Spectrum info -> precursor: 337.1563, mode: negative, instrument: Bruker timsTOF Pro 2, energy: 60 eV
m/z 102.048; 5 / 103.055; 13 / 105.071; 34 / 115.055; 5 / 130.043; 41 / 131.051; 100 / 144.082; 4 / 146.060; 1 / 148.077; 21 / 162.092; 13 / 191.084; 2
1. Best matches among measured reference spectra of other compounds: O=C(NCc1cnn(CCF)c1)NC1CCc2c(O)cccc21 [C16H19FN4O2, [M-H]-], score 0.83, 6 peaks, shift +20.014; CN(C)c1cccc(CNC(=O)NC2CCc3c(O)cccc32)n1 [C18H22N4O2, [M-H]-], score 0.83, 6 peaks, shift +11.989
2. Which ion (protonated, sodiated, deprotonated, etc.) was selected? [M-H]-
3. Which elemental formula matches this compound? C20H22N2O3
4. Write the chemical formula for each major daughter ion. 131.051 C9H7O-; 130.043 C9H6O-; 105.071 C8H9-
5. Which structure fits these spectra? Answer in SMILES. c1cc(O)c2c(c1)C(NC(=O)NCC1(O)Cc3ccccc3C1)CC2
